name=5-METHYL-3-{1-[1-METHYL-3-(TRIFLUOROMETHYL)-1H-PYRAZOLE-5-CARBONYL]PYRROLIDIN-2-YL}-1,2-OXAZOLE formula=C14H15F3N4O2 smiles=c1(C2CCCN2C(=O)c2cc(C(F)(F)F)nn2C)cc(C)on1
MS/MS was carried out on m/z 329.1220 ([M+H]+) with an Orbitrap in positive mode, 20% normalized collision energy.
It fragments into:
**s (> 30 %)** 177.027 [C6H4F3N2O+],246.085 [C10H11F3N3O+]
**m (5–30 %)** 179.081 [C9H11N2O2+],329.121 [C14H16F3N4O2+]
**w (≤ 5 %)** 70.065 [C4H8N+],136.075 [C8H10NO+],137.071 [C7H9N2O+],287.112 [C12H14F3N4O+]
